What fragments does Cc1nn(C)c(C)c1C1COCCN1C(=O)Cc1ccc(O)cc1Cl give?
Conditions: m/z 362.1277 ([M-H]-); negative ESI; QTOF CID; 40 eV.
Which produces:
# TALL [above 30% of base peak]
160.040 [C9H6NO2-]
# MEDIUM [5-30%]
109.078 [C6H9N2-]	144.046 [C9H6NO-]	147.032	159.032	172.040 [C10H6NO2-]	173.049	362.130 [C18H21ClN3O3-]
Collision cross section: 185.2
